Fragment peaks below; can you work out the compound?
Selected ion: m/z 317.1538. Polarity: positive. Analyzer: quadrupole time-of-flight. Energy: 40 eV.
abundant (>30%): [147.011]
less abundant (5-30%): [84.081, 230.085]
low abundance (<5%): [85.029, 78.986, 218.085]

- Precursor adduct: [M+H]+
- Which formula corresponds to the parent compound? C14H24N2O4S
- Structure, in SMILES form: CC(C)N1C(=O)CN(C(=O)C2(S(C)(=O)=O)CC2)CC1(C)C
